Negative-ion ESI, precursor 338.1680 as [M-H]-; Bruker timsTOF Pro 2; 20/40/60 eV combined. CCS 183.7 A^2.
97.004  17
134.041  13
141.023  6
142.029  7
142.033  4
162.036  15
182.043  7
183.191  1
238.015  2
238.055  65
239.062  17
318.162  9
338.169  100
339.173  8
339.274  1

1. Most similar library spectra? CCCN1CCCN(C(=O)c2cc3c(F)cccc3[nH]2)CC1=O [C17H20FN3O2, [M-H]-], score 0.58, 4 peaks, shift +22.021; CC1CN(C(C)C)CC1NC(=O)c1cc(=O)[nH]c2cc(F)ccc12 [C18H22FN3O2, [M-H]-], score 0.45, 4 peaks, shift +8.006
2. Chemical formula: C17H23F2N3O2
3. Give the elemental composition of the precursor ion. C17H22F2N3O2-
4. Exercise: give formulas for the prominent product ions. 318.162 C17H21FN3O2-; 238.055 C11H8F2N2O2-; 162.036 C9H5FNO-; 134.041 C8H5FN-; 97.004 C3HN2O2-
5. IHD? 7
6. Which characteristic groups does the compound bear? lactam, urea, benzene ring
7. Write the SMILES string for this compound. CCCN1CCCN(C(=O)NCc2ccc(C(F)F)cc2)CC1=O
